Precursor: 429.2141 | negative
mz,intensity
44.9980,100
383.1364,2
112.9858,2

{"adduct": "[M+HCOO]-", "formula": "C21H28N4O3", "groups": "amide, benzene ring, pyrrolidine, pyrazole", "smiles": "CCOc1ccccc1C(=O)N1CCCC1C(=O)NC(C)c1cn(C)nc1C", "instrument": "Orbitrap ID-X", "collision_energy": "15% (normalized)"}
